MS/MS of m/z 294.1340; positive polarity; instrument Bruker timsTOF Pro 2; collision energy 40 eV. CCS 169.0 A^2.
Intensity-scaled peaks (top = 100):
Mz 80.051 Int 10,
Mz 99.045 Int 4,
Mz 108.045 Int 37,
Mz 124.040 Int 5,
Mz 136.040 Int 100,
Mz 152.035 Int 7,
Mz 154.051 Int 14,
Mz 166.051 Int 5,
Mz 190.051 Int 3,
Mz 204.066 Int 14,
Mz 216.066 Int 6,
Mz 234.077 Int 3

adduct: [M+H]+
neutral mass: 293.1263
precursor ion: C15H20NO5+
formula: C15H19NO5
rdbe: 7
groups: carboxylic acid, amide, benzene ring
smiles: CC(C)Oc1ccc(C(=O)O)cc1NC(=O)C1CCOC1
